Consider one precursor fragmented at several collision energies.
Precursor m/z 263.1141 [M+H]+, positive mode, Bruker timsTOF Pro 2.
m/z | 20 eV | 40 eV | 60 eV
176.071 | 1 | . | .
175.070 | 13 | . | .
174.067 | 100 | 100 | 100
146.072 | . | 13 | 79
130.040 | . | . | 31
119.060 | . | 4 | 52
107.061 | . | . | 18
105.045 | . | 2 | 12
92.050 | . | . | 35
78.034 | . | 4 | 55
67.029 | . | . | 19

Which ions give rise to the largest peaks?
174.067 C9H8N3O+; 146.072 C8H8N3+; 130.040 C7H4N3+
Provide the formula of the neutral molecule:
C12H14N4O3
Write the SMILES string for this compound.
COC(=O)CNC(=O)c1cnn2c(C)cc(C)nc12
